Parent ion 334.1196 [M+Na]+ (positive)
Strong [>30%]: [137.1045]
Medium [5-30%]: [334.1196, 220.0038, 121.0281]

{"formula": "C14H21N3O3S", "fragments": "220.0038 C8H7NNaO3S+; 137.1045 C6H14N2Na+", "name": "tolazamide", "smiles": "Cc1ccc(S(=O)(=O)NC(=O)NN2CCCCCC2)cc1", "instrument": "Orbitrap ID-X", "collision_energy": "30% (normalized)"}
